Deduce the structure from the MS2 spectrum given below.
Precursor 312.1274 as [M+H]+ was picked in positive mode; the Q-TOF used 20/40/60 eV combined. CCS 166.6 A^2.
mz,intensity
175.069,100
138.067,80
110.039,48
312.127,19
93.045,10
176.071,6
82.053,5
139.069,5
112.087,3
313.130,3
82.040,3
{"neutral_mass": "311.1194", "precursor_ion": "C13H16F2N5O2+", "fragments": "175.069 C7H9F2N2O+, 110.039 C6H5FN+, 82.053 C4H6N2+", "formula": "C13H15F2N5O2", "rdbe": "8", "groups": "urea, pyridine, pyrazole", "smiles": "CCn1cc(NC(=O)Nc2cccc(OCC(F)F)n2)cn1"}
